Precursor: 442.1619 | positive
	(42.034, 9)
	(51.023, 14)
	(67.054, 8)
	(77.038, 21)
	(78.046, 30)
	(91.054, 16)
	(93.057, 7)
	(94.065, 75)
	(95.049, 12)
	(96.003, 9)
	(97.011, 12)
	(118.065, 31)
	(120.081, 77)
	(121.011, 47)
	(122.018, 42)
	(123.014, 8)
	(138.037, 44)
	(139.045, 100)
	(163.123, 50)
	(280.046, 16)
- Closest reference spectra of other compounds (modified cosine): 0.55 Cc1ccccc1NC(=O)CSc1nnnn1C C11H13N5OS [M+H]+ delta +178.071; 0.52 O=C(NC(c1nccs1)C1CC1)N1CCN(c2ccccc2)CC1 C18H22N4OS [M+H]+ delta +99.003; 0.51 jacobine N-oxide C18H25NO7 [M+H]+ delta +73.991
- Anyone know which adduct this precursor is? [M+H]+
- Neutral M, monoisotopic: 441.1545
- Suggest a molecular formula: C23H27N3O2S2
- Write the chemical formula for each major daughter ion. 163.123 C10H15N2+; 139.045 C7H9NS+; 121.011 C7H5S+; 120.081 C8H10N+; 94.065 C6H8N+
- Signature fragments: 77.038 = phenyl
- Connectivity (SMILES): CC(NS(=O)(=O)c1ccccc1)C(c1cccs1)N1CCN(c2ccccc2)CC1
- Instrument: Orbitrap ID-X, MSn scans merged into one pseudo-MS2
- Energy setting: NCE 20/30/40/60 merged
